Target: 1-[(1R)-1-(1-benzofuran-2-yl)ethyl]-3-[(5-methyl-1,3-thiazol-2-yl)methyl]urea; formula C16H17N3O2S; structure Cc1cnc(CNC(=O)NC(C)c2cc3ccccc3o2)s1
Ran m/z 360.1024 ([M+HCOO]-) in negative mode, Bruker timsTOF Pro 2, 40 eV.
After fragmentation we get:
107.052 [65]  119.049 [90]  119.053 [69]
143.050 [35]  153.013 [52]  160.077 [999]
208.056 [38]
Collision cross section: 191.6
